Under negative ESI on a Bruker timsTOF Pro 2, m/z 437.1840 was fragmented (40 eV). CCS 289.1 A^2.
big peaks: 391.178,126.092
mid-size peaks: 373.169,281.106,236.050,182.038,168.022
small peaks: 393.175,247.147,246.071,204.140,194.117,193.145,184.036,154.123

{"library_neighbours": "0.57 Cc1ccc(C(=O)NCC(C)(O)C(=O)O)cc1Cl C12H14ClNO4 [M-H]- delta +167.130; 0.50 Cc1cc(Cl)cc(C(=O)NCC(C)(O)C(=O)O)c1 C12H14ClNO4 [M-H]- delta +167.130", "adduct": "[M+HCOO]-", "formula": "C21H29ClN2O3", "fragments": "391.178 C21H28ClN2O3-, 373.169 C21H26ClN2O2-, 182.038 C9H9ClNO-, 168.022 C8H7ClNO-, 126.092 C7H12NO-", "smiles": "Cc1c(Cl)cccc1C(=O)NCC1(O)CCN(C(=O)C2CC(C)(C)C2)CC1"}
